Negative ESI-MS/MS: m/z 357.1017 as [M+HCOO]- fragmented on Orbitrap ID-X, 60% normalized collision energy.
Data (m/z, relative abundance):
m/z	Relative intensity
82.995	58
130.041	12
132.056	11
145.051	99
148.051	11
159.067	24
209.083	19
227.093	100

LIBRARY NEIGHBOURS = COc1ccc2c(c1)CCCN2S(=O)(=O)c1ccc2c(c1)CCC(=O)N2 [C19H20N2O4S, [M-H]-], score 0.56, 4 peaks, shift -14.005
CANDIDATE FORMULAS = C15H20O5S (+1.1 ppm), C15H18ClFN2O2 (-1.9 ppm), C16H16N4OS (-3.2 ppm), C16H22ClO2P (-3.5 ppm); 26 CHNOPSFCl formulas within 5 ppm
FORMULA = C16H16N4OS
FRAGMENTS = 227.093 C12H11N4O-; 209.083 C12H9N4-; 159.067 C8H7N4-; 145.051 C7H5N4-; 132.056 C7H6N3-; 130.041 C7H4N3-; 82.995 C4H3S-
SMILES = OC(CNc1ncnc2ncccc12)(c1cccs1)C1CC1
